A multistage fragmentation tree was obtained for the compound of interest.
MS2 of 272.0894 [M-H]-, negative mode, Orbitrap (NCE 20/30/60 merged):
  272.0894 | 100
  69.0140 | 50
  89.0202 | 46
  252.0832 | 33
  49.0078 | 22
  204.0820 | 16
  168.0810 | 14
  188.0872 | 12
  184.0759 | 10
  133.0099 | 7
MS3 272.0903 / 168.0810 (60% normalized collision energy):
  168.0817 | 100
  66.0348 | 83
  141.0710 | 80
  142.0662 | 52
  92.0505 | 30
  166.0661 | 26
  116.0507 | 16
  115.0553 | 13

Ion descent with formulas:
C13H13F3NO2-, minus CH3F3O2 gives C12H10N-
{"formula": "C13H14F3NO2", "smiles": "O=C(O)C1CN(Cc2ccccc2)CC1C(F)(F)F", "name": "1-benzyl-4-(trifluoromethyl)pyrrolidine-3-carboxylic acid"}
